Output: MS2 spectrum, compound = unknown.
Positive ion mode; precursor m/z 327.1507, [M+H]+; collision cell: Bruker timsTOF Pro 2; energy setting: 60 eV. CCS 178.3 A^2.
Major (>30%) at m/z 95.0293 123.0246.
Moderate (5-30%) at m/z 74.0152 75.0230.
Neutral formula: C19H19FN2O2. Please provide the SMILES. O=C(Nc1ccccc1)C1CCCN(C(=O)c2ccccc2F)C1.
